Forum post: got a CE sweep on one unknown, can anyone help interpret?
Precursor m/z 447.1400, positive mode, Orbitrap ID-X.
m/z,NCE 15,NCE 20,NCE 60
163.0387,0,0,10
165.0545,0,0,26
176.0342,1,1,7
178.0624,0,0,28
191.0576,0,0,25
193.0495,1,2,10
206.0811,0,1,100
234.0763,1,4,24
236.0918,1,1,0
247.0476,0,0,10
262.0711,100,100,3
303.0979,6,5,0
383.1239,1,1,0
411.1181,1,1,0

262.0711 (C13H12NO5+) rules the low-energy spectrum, and 206.0811 (C11H12NO3+) rules the high-energy one.
{"adduct": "[M+H]+", "fragments": "262.0711 C13H12NO5+; 247.0476 C12H9NO5+; 234.0763 C12H12NO4+; 206.0811 C11H12NO3+; 191.0576 C10H9NO3+; 178.0624 C10H10O3+; 165.0545 C9H9O3+", "formula": "C21H22N2O9", "class": "Coumarins and derivatives", "np_class": "Shikimates and Phenylpropanoids > Coumarins", "smiles": "C12ON=C(C(=O)N(C)c3cc4ccc(OC)c(OC)c4oc3=O)CC1(O)C(O)C=CC2O", "name": "trichodermamide C"}
